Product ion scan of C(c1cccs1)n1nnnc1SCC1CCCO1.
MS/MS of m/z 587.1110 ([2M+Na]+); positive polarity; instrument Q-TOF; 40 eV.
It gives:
**INTENSE** 305.050 [C11H14N4NaOS2+]
**MODERATE** 277.044; 158.999
**FAINT** 141.034 [C5H10NaOS+]
Ion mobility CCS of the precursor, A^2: 229.1
